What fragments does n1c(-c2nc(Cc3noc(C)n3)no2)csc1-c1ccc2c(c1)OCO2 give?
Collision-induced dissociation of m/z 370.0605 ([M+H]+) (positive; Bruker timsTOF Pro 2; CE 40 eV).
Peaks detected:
250.0178:8 234.0222:2 232.0078:100 231.0231:4 204.0125:56[C10H6NO2S+] 174.0017:6[C9H4NOS+] 165.0017:7 160.0403:56 153.0017:29 147.0323:13
CCS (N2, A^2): 186.4
